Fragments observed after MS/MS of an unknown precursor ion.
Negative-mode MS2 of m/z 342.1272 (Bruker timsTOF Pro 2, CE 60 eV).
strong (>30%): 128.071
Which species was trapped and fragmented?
[M-H]-
What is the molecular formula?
C15H19F2N3O4
Compound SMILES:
O=C(O)C1CCCN(C(=O)NCc2cccnc2OCC(F)F)C1
